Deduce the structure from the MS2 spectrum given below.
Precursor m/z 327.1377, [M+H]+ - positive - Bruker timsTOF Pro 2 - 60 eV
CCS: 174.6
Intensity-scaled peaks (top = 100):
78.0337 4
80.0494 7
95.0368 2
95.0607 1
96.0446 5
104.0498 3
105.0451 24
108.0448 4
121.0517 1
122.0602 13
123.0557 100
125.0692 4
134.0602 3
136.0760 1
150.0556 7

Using [M+H]+, the arithmetic 327.1377 - 1.0073 gives 326.1304 Da for M.
53 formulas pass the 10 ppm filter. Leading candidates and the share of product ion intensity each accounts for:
C13H16F2N6O2 +0.4 ppm, 100%
C14H20FN4O2P -1.1 ppm, 100%
C15H22N2O4S +1.2 ppm, 100%
C16H15FN6O +3.9 ppm, 100%
C15H22N2O4S and C13H16F2N6O2 tie on the fragments. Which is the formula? C15H22N2O4S (+1.2 ppm, RDBE 6).
Consistent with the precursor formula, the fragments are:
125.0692 C6H9N2O+, loss of C9H14O3S
123.0557 C6H7N2O+, loss of C9H16O3S
122.0602 C7H8NO+, loss of C8H15NO3S
105.0451 C6H5N2+, loss of C9H18O4S
96.0446 C5H6NO+, loss of C10H17NO3S
80.0494 C5H6N+, loss of C10H17NO4S
78.0337 C5H4N+, loss of C10H19NO4S
Matched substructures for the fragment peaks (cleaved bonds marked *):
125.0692 *NCc1ccnc(O*)c1
123.0557 *NCc1ccnc(O*)c1
105.0451 *NCc1ccnc(*)c1
96.0446 *Oc1cc(*)ccn1
Formula C15H22N2O4S - structure CC(C(=O)NCc1ccnc(OC2CCCC2)c1)S(C)(=O)=O.
